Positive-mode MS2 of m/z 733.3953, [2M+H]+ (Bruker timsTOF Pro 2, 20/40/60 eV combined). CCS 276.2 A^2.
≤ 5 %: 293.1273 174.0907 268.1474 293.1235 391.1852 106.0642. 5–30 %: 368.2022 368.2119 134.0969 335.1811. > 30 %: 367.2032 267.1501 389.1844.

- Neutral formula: C22H26N2O3
- Give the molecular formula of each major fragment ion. 367.2032 C22H27N2O3+; 293.1273 C18H17N2O2+; 267.1501 C17H19N2O+; 134.0969 C9H12N+
- Resolved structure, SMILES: COC(C)CC(=O)Nc1ccc(CC(=O)N2CCCc3ccccc32)cc1
